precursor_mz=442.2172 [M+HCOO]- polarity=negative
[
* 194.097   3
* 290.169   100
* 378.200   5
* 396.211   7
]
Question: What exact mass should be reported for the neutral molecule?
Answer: 397.2188
Question: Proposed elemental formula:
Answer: C23H31N3OS
Question: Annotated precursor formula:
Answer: C24H32N3O3S-
Question: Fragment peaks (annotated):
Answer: 396.211 C23H30N3OS-; 378.200 C23H28N3S-; 290.169 C16H24N3S-
Question: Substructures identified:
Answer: alcohol, tertiary amine, benzene ring
Question: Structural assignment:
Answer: CN(C)C1CCCCC1NC(=S)NC(c1ccccc1)C(O)c1ccccc1
Question: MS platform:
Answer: Orbitrap ID-X
Question: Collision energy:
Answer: NCE 20
